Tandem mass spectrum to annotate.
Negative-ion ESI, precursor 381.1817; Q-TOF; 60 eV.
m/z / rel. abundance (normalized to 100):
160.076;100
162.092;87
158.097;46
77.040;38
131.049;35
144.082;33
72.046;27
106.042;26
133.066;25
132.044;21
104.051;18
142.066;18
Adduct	[M-H]-
Formula	C22H26N2O4
Smiles	O=C(O)c1ccc(CNC(=O)C(C)N2CCCc3cc(OC)ccc3C2)cc1
Name	4-{[2-(7-methoxy-2,3,4,5-tetrahydro-1H-2-benzazepin-2-yl)propanamido]methyl}benzoic acid
